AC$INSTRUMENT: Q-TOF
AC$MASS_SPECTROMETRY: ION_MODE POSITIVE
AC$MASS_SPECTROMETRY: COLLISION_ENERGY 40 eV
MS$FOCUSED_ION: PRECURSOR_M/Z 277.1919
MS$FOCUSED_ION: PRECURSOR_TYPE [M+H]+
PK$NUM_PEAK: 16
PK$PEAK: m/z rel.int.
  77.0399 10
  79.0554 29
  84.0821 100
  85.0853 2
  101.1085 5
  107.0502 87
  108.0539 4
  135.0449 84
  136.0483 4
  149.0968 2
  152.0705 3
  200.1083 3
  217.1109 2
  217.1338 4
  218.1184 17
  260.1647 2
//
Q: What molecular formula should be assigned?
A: C16H24N2O2
Q: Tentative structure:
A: CC(C)Oc1ccccc1CC(=O)N1CCCC1CN
